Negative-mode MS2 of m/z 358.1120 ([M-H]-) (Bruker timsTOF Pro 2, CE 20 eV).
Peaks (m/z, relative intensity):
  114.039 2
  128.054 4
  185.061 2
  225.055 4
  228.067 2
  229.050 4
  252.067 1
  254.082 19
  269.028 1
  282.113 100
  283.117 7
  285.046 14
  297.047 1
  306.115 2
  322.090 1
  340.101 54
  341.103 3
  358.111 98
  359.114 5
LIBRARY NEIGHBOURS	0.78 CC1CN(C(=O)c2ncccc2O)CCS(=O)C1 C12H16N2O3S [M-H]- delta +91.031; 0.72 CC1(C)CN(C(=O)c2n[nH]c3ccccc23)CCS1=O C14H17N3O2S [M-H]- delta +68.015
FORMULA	C19H21NO4S
FRAGMENTS	340.101 C19H18NO3S-, 285.046 C15H11NO3S-, 282.113 C17H16NO3-, 254.082 C15H12NO3-, 225.055 C14H9O3-, 128.054 C6H10NS-
RDBE	10
SMILES	c1cc(Oc2ccccc2)cc(C(=O)N2CCS(=O)C(C)(C)C2)c1O
